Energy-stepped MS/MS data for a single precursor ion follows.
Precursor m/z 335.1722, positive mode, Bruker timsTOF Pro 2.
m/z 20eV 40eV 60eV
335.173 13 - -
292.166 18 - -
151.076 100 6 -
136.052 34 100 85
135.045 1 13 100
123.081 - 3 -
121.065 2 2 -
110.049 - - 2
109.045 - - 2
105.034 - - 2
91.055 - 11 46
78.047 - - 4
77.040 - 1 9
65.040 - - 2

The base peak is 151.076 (C9H11O2+) when the collision energy is low and 135.045 (C8H7O2+) when it is high.
Which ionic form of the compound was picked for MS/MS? [M+H]+. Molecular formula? C16H22N4O4. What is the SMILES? COCCn1ccc(NC(=O)NCc2cccc(OC)c2OC)n1. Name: 1-[(2,3-dimethoxyphenyl)methyl]-3-[1-(2-methoxyethyl)-1H-pyrazol-3-yl]urea.
